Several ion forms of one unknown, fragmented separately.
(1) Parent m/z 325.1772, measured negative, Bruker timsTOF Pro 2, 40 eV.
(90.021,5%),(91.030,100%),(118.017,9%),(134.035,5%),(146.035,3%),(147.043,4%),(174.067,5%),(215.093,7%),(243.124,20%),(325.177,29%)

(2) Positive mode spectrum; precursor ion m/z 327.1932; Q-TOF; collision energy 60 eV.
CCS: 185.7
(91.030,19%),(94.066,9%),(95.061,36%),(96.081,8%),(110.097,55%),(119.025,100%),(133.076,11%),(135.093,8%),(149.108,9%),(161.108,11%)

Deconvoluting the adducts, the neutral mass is 326.1845 from 325.1772 as [M-H]-, 326.1859 from 327.1932 as [M+H]+.
- Give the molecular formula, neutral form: C17H22N6O
- Annotate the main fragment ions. from the [M-H]- precursor, 243.124 C13H15N4O-, 215.093 C11H11N4O-, 134.035 C6H4N3O-, 91.030 C5H3N2-, 90.021 C5H2N2-
- Putative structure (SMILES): CN1CCCC(CNC(=O)c2c[nH]c(C#N)c2)C1c1ccnn1C
